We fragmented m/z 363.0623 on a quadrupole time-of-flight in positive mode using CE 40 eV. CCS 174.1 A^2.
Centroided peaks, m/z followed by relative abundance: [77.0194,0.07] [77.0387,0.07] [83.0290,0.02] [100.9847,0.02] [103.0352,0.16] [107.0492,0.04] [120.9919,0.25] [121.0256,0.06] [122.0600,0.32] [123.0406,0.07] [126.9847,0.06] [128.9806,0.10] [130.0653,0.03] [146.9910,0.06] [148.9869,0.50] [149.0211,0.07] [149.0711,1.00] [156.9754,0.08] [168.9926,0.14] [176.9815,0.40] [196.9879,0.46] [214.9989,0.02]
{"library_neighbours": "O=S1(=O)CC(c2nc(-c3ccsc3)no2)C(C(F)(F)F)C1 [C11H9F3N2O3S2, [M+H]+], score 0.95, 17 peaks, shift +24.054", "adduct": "[M+H]+", "formula": "C14H13F3N2O4S", "diagnostic_ions": "77.0387 = phenyl", "groups": "sulfone, methoxy, benzene ring, trifluoromethyl", "smiles": "c1cc(OC)ccc1-c1noc(C2CS(=O)(=O)CC2C(F)(F)F)n1"}
